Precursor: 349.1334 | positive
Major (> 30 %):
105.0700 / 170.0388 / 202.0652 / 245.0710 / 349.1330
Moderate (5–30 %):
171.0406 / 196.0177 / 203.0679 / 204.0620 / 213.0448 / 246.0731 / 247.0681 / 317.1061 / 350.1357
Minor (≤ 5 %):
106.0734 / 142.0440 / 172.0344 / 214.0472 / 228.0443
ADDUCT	[M+H]+
CANDIDATE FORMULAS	C16H20N4O3S (+1.5 ppm), C9H14F6N8 (+4.5 ppm), C15H24O7S (+5.3 ppm), C15H23Cl2FN4 (-6.5 ppm); 86 CHNOPSFCl formulas within 10 ppm
FORMULA	C16H20N4O3S
SMILES	s1c(CCCC(=O)OC)nnc1NC(=O)NC(C)c1ccccc1
NAME	methyl 4-(5-{[(1-phenylethyl)carbamoyl]amino}-1,3,4-thiadiazol-2-yl)butanoate
INSTRUMENT	Bruker timsTOF Pro 2
COLLISION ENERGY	20 eV
CCS	184.8
